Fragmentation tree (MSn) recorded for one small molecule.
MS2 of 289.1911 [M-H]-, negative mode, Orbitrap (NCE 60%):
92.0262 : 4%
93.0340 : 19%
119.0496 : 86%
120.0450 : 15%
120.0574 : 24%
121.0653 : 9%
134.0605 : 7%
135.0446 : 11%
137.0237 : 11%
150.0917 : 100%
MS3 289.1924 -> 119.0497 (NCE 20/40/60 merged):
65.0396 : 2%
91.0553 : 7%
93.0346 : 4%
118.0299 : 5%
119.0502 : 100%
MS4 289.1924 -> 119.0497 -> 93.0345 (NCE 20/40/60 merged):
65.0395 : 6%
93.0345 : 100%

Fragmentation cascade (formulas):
C17H25N2O2- -(C9H18N2O)-> C8H7O- -(C2H2)-> C6H5O-
Formula: C17H26N2O2
Smiles: C(C)(c1cccc(O)c1)N(C)C(=O)NC1CCCCCC1
